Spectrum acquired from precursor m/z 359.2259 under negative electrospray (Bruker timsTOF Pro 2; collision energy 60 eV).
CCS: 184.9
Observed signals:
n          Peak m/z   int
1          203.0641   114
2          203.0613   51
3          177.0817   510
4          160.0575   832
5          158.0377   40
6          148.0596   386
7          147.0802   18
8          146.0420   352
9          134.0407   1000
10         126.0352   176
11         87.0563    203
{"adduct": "[M-H]-", "formula": "C20H29FN4O", "smiles": "CCN(CCCN1CCCC1)C(=O)NCCc1c[nH]c2ccc(F)cc12"}
